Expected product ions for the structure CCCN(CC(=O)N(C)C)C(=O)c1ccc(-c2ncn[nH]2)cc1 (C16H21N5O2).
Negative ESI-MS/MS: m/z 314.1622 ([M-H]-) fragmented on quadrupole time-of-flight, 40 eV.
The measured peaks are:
115.029:3 143.049:100 157.064:25 171.043:8 182.060:4 185.083:5 188.047:4 199.063:60 211.062:7 212.069:5 241.109:92 314.161:4
Collision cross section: 185.7
